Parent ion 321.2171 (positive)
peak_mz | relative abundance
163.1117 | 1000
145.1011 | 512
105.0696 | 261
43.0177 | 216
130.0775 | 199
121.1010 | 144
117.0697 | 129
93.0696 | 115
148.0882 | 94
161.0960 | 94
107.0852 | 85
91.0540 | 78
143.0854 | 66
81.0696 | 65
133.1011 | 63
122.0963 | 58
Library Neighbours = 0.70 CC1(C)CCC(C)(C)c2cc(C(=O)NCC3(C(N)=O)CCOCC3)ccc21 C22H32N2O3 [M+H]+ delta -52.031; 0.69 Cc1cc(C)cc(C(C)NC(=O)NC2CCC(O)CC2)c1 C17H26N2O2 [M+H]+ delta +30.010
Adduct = [M+H]+
Neutral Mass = 320.2100
Candidate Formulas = C18H28N2O3 (-0.5 ppm), C11H25FN8O2 (+4.3 ppm), C18H31ClF2 (+5.0 ppm); 8 CHNOPSFCl formulas within 5 ppm
Formula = C18H28N2O3
Smiles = Cc1cc2c(o1)CC(C)(C)CC2NC(=O)NC1CCC(O)CC1
Instrument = Orbitrap ID-X
Collision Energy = NCE 60
